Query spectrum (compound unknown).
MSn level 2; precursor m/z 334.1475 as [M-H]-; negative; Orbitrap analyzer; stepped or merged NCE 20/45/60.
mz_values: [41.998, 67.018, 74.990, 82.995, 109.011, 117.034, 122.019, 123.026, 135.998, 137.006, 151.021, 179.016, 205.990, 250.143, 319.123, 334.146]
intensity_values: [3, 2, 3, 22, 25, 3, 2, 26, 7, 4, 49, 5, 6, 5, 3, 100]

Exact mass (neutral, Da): 335.1555. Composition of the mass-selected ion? C18H24NO3S-. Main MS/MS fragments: 151.021 C8H7OS-, 123.026 C7H7S-, 109.011 C6H5S-. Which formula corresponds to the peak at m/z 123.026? C7H7S-. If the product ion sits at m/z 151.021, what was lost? C10H17NO2. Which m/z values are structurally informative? 41.998 = cyanate. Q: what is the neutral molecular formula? C18H25NO3S. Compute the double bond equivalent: 7. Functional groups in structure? lactam; ketone; thiophene. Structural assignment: CCCCC(CC)CN1C(=O)C(O)=C(C(C)=O)C1c1cccs1.
